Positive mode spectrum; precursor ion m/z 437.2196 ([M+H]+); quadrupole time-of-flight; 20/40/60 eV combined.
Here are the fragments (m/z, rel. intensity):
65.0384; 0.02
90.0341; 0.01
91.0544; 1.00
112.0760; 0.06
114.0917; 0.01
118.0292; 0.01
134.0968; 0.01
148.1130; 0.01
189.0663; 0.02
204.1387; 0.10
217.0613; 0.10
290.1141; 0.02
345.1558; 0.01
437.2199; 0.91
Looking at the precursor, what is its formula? C24H29N4O4+
Which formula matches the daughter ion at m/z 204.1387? C13H18NO+
Which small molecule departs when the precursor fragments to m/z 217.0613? C13H20N2O
Determine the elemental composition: C24H28N4O4
What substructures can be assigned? amide, methoxy, tertiary amine, benzene ring
Best-matching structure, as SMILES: COCc1nnc(-c2cccc(C(=O)NCC3CN(Cc4ccccc4)CCCO3)c2)o1
